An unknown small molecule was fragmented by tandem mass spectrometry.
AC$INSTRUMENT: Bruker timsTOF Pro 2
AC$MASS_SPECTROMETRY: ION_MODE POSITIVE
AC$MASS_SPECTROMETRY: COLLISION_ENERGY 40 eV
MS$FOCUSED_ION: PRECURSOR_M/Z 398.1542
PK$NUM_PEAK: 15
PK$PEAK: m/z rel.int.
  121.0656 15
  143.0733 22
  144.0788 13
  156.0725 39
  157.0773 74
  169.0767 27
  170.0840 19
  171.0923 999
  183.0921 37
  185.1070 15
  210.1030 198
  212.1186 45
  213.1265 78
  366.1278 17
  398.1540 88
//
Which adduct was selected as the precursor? [M+H]+. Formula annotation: C21H23N3O3S. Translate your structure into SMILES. COCc1cccc(S(=O)(=O)N2CCN(c3cncc4ccccc34)CC2)c1. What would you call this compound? 4-{4-[3-(methoxymethyl)benzenesulfonyl]piperazin-1-yl}isoquinoline.
